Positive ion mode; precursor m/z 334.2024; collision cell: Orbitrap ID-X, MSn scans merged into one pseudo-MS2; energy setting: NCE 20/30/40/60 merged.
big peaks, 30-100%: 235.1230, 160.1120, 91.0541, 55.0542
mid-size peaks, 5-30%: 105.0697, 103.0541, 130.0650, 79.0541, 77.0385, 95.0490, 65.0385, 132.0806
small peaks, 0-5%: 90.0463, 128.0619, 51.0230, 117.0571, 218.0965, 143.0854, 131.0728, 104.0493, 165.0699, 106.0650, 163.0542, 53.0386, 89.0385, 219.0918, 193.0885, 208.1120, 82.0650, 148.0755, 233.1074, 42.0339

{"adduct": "[M+H]+", "formula": "C20H23N5", "fragments": "160.1120 C11H14N+; 130.0650 C9H8N+; 105.0697 C8H9+; 103.0541 C8H7+; 91.0541 C7H7+; 79.0541 C6H7+; 77.0385 C6H5+; 55.0542 C4H7+", "smiles": "c1ccc(C)c(-n2nnnc2C(C)(CC)N=Cc2ccccc2)c1C"}
